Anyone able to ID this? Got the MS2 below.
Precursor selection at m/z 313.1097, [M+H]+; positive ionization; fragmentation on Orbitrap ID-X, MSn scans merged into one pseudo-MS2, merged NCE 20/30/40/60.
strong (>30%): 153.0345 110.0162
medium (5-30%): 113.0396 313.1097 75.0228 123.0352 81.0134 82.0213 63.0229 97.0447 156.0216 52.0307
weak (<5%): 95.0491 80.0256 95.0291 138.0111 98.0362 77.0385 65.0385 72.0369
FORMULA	C16H13FN4O2
SMILES	COc1ccc(F)cc1C(=O)Nc1cccc(-c2ncn[nH]2)c1
